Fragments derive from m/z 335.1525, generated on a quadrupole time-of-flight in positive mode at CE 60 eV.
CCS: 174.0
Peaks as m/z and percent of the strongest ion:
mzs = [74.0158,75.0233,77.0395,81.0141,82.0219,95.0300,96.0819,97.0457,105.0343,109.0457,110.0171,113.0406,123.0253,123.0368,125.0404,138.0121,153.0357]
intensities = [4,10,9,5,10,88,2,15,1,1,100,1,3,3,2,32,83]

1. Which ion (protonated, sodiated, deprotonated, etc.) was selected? [M+H]+
2. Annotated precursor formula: C16H20FN4O3+
3. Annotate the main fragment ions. 153.0357 C8H6FO2+; 123.0253 C7H4FO+; 97.0457 C6H6F+; 95.0300 C6H4F+; 82.0219 C5H3F+; 81.0141 C5H2F+; 75.0233 C6H3+
4. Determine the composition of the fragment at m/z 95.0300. C6H4F+
5. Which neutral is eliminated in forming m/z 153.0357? C8H14N4O
6. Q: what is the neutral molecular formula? C16H19FN4O3
7. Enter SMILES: c1(OC)ccc(F)cc1C(=O)N1CCCC(O)(Cn2ccnn2)C1
8. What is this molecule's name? 1-(5-fluoro-2-methoxybenzoyl)-3-[(1H-1,2,3-triazol-1-yl)methyl]piperidin-3-ol
